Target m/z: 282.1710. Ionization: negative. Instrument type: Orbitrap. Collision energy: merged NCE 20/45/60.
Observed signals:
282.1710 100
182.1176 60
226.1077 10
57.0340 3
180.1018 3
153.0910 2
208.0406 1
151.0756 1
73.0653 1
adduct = [M-H]-
neutral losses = C4H8 (butene) to 226.1077, C5H8O2 (C5H8O2 (Boc group as isobutene + CO2)) to 182.1176
formula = C15H25NO4
groups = carboxylic acid; carbamate
smiles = CC(C)(C)OC(=O)N1CC2(CCC(CC(=O)O)CC2)C1
